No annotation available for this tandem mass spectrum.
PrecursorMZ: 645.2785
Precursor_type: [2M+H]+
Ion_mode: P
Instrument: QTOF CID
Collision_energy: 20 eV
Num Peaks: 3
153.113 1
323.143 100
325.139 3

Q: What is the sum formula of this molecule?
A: C16H20ClFN4
Q: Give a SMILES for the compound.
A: CC(C)(NCc1nnc2n1CCCC2)c1cccc(Cl)c1F
